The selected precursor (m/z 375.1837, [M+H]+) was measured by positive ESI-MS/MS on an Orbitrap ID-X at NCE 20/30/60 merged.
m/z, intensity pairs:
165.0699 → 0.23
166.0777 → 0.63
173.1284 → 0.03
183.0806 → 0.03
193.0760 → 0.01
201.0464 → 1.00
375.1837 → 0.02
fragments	201.0464 C13H10Cl+; 166.0777 C13H10+; 165.0699 C13H9+
formula	C21H27ClN2O2
rdbe	9
class	Benzene and substituted derivatives / Diphenylmethanes
groups	alcohol, tertiary amine, benzene ring, piperazine, aryl chloride
smiles	OCCOCCN1CCN(C(c2ccccc2)c2ccc(Cl)cc2)CC1
name	hydroxyzine
